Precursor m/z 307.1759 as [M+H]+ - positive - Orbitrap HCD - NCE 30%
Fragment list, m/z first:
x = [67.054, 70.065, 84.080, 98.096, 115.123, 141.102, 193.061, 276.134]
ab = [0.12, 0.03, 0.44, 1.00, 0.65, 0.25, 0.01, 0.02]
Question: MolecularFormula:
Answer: C15H22N4O3
Question: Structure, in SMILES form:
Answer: CNC1(CNC(=O)Nc2cccc(NC(=O)OC)c2)CCC1
